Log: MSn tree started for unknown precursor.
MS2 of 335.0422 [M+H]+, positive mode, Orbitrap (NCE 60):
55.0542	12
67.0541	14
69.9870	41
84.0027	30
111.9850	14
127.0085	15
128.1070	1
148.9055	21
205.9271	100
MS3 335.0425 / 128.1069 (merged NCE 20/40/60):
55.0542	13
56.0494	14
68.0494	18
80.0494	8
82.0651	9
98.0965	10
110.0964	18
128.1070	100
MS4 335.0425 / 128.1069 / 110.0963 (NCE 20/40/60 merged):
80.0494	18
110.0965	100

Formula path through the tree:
C12H20BrN2O2S+, minus C5H6BrNOS gives C7H14NO+, minus H2O gives C7H12N+
Elemental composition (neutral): C12H19BrN2O2S. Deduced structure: n1sc(CNCC(CO)CC2CC2)c(Br)c1OC.
